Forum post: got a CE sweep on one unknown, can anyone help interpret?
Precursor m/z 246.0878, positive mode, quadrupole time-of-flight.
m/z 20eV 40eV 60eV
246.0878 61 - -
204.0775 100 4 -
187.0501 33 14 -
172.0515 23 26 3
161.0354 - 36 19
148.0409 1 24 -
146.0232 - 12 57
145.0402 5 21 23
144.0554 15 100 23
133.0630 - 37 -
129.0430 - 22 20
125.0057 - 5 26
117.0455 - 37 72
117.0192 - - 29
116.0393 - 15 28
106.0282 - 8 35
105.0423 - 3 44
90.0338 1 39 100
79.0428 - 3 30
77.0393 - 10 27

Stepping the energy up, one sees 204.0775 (C10H10N3O2+) lose its lead to 90.0338 (C6H4N+).
{"adduct": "[M+H]+", "fragments": "204.0775 C10H10N3O2+, 187.0501 C10H7N2O2+, 172.0515 C9H6N3O+, 148.0409 C8H6NO2+, 146.0232 C8H4NO2+, 117.0192 C7H3NO+, 106.0282 C6H4NO+, 90.0338 C6H4N+", "formula": "C12H11N3O3", "smiles": "COc1cc(C#N)ccc1OCc1noc(C)n1"}
